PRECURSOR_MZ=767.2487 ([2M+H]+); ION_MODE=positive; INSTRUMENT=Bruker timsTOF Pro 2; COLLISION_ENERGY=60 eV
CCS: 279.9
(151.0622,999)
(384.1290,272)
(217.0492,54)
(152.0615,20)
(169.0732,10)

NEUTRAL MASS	383.1205
FORMULA	C16H16F3N5O3
SMILES	COC(=O)c1ccc(C(NC(=O)c2nc3n(n2)CCCN3)C(F)(F)F)cc1
NAME	methyl 4-[2,2,2-trifluoro-1-({4H,5H,6H,7H-[1,2,4]triazolo[1,5-a]pyrimidin-2-yl}formamido)ethyl]benzoate
